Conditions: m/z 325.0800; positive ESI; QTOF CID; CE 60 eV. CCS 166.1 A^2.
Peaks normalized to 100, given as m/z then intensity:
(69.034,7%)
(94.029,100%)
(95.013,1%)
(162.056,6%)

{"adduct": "[M+H]+", "formula": "C15H11F3N2O3", "smiles": "Cc1oc(-c2ccco2)nc1Cn1cccc(C(F)(F)F)c1=O"}
